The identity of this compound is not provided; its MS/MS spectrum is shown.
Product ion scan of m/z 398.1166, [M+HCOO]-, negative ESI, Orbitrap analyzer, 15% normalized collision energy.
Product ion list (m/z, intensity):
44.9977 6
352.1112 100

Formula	C19H19N3O2S
Smiles	O=C(Cc1ccsc1)NC1CCN(C(=O)c2ccc3cc[nH]c3c2)C1
